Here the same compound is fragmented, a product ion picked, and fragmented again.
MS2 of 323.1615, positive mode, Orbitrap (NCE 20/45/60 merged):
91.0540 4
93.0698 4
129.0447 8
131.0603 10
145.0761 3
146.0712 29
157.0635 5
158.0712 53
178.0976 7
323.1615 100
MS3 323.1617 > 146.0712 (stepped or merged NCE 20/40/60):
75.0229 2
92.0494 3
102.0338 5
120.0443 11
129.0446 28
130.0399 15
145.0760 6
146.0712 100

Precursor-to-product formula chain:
C17H19N6O+ -(C9H11N3O)-> C8H8N3+
Adduct: [M+H]+
Formula: C17H18N6O
Smiles: O=c1[nH]nc(C2C(C3CC3)CCN2c2ncnc3ccccc23)[nH]1
